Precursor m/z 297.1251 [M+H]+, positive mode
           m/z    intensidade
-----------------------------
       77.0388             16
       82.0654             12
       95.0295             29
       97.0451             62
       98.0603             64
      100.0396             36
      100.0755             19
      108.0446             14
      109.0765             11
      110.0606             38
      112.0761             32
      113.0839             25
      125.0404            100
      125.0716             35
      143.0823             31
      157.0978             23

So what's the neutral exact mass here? 296.1172. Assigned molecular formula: C14H17FN2O4. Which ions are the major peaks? 143.0823 C6H11N2O2+, 125.0404 C7H6FO+, 113.0839 C6H11NO+, 112.0761 C6H10NO+, 100.0396 C4H6NO2+, 98.0603 C5H8NO+, 97.0451 C6H6F+, 95.0295 C6H4F+. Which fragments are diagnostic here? 77.0388 = phenyl. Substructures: amide, alcohol, benzene ring, piperidine, aryl fluoride. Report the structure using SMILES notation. C1CN(C(=O)COc2ccccc2F)CCC1(O)C(N)=O. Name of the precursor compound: 1-[2-(2-fluorophenoxy)acetyl]-4-hydroxypiperidine-4-carboxamide. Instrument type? Bruker timsTOF Pro 2. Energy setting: 40 eV. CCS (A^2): 165.3.
